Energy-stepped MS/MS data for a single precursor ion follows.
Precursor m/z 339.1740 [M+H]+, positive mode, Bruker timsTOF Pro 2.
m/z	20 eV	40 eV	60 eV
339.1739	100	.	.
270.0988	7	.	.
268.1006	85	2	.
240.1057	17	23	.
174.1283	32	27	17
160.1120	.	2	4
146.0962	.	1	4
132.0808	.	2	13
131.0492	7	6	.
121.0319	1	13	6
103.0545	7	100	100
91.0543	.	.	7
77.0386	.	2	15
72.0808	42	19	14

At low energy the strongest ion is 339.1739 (C17H27N2O3S+), but at high energy 103.0545 (C8H7+) outgrows it.
Formula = C17H26N2O3S
Smiles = CC(C(=O)NCCCS(C)(=O)=O)(c1ccccc1)N1CCCC1
